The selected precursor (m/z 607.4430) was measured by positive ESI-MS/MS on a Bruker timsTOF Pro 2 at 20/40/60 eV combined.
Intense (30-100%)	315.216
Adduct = [2M+Na]+
Formula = C16H28N4O
Fragments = 315.216 C16H28N4NaO+
Rdbe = 5
